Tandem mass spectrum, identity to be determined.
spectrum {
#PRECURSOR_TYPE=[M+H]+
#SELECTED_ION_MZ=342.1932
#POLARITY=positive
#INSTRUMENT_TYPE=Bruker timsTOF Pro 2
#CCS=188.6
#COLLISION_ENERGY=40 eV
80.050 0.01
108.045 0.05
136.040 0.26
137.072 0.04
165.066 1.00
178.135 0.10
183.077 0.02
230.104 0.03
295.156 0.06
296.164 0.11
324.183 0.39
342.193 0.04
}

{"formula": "C18H23N5O2", "groups": "amide; pyrazole", "smiles": "Cc1nn(C)c(=O)c(C(=O)Nc2cc(C3CC4CCC3C4)[nH]n2)c1C"}
